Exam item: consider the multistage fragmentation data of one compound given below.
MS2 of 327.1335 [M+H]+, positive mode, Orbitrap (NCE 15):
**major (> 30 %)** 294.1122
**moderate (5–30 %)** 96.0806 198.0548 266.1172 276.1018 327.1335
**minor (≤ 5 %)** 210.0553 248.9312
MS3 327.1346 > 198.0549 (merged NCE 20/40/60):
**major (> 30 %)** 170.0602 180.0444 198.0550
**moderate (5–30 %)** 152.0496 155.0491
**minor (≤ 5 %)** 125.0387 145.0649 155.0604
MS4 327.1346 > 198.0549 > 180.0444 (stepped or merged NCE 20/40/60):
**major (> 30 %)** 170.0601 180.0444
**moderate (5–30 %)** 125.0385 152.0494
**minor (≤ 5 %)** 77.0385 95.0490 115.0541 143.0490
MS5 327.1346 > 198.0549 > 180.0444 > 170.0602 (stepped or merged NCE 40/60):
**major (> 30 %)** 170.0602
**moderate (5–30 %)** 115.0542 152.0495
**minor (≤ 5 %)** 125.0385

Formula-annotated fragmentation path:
C18H19N2O4+ -(C6H11NO2)-> C12H8NO2+ -(H2O)-> C12H6NO+
Question: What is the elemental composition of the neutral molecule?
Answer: C18H18N2O4
Question: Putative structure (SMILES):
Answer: O=C(CCCCCN1C(=O)c2cccc3cccc(c23)C1=O)NO
Question: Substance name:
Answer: scriptaid
